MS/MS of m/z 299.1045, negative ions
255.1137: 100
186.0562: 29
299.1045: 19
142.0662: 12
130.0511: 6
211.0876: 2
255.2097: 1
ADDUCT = [M-H]-
NEUTRAL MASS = 300.1110
FORMULA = C16H16N2O4
PRECURSOR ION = C16H15N2O4-
SMILES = O=C(O)C1COCCN1C(=O)c1ccc(-c2ccccc2)[nH]1
INSTRUMENT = Bruker timsTOF Pro 2
COLLISION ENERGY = 20 eV
CCS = 170.7
